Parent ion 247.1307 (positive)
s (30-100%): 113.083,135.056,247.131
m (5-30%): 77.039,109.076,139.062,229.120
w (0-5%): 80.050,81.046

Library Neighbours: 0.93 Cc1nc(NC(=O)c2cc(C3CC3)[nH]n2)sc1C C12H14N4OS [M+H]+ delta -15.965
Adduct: [M+H]+
Neutral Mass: 246.1229
Candidate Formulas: C11H14N6O (+2.1 ppm), C8H15FN6O2 (-2.6 ppm), C16H16F2 (+5.8 ppm), C10H18N2O5 (+7.5 ppm); 12 CHNOPSFCl formulas within 10 ppm
Formula: C11H14N6O
Fragments: 229.120 C11H13N6+; 139.062 C5H7N4O+; 135.056 C7H7N2O+; 113.083 C4H9N4+; 109.076 C6H9N2+
Smiles: Cc1nc(NC(=O)c2n[nH]c3c2CCC3)n(C)n1
Instrument: Bruker timsTOF Pro 2
Collision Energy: 20/40/60 eV combined
Ccs: 155.8
